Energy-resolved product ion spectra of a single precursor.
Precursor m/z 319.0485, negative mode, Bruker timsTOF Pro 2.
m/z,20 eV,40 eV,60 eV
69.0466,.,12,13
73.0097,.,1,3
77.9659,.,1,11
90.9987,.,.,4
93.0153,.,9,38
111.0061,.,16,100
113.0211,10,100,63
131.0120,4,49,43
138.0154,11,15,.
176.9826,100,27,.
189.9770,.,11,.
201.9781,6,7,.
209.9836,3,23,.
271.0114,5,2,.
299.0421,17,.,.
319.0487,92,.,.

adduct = [M-H]-
fragments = 299.0421 C11H9F2N4O2S-; 176.9826 C6H3F2O2S-; 131.0120 C6H2F3-; 113.0211 C6H3F2-; 77.9659 NO2S-
formula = C11H11F3N4O2S
smiles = CCn1cnnc1CNS(=O)(=O)c1ccc(F)c(F)c1F
